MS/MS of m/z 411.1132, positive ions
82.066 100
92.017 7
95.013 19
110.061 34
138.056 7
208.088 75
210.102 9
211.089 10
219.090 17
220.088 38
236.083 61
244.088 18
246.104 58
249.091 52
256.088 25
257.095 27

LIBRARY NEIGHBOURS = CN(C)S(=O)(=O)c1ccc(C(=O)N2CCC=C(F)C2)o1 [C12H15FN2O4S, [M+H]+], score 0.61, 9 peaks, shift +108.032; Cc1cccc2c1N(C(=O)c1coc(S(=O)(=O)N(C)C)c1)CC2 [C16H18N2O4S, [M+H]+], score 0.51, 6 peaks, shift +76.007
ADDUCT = [M+H]+
CANDIDATE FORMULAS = C17H25ClFO6P (-0.5 ppm), C20H18N4O4S (+2.6 ppm), C10H16F6N8OS (-3.1 ppm), C17H22ClF3N2O2S (+4.1 ppm); 223 CHNOPSFCl formulas within 10 ppm
FORMULA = C20H18N4O4S
FRAGMENTS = 236.083 C14H10N3O+, 220.088 C14H10N3+, 208.088 C13H10N3+
SMILES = CN(C)S(=O)(=O)c1ccc(C(=O)Nc2nc3ccccc3n2-c2ccccc2)o1
NAME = 5-(dimethylsulfamoyl)-N-(1-phenyl-1H-1,3-benzodiazol-2-yl)furan-2-carboxamide
INSTRUMENT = Bruker timsTOF Pro 2
COLLISION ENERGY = 60 eV
CCS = 192.2
